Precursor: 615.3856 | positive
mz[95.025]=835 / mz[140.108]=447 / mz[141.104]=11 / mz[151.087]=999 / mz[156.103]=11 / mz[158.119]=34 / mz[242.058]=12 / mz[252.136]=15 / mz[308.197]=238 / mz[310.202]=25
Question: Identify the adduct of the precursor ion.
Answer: [2M+H]+
Question: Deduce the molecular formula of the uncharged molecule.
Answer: C16H25N3O3
Question: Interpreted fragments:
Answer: 308.197 C16H26N3O3+, 158.119 C8H16NO2+, 151.087 C8H11N2O+, 140.108 C8H14NO+, 95.025 C4H3N2O+
Question: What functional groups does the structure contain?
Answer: carboxylic acid; amide; piperidine; pyrazole
Question: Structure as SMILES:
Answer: C1CCCN(C(=O)c2cnn(C(C)(C)C)c2)C1CCC(=O)O
Question: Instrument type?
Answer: Bruker timsTOF Pro 2
Question: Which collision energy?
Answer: 60 eV
Question: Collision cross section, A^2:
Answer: 242.6
